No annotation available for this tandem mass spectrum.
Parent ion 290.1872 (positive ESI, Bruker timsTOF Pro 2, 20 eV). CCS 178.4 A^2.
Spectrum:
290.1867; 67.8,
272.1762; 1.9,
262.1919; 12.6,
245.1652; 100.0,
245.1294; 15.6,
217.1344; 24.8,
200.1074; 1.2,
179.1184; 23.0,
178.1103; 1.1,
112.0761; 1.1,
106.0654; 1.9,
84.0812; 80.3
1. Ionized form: [M+H]+
2. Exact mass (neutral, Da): 289.1790
3. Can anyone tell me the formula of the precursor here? C16H24N3O2+
4. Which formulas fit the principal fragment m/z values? 262.1919 C15H24N3O+, 245.1652 C15H21N2O+, 245.1294 C14H17N2O2+, 217.1344 C13H17N2O+, 179.1184 C10H15N2O+, 84.0812 C5H10N+
5. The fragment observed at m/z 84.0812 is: C5H10N+
6. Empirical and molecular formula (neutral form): C16H23N3O2
7. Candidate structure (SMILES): CCNC(=O)Cc1ccc(NC2CCCCNC2=O)cc1
